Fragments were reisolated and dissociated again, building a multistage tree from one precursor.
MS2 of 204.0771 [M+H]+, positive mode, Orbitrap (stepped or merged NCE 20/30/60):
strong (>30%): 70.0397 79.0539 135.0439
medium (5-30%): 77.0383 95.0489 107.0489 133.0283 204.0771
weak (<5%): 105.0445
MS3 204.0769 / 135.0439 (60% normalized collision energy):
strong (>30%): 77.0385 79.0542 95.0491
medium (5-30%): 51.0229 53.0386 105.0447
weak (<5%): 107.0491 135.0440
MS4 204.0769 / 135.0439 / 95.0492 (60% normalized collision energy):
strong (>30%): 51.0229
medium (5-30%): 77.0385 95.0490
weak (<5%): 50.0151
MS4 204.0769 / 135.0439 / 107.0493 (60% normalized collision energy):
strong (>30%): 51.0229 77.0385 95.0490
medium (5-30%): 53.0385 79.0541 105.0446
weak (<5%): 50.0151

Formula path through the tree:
C10H10N3O2+, minus C2H3N3 gives C8H7O2+, minus C2O gives C6H7O+
C10H10N3O2+, minus C2H3N3 gives C8H7O2+, minus CO gives C7H7O+
{"formula": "C10H9N3O2", "smiles": "O=C(O)c1ccccc1Cn1cncn1"}
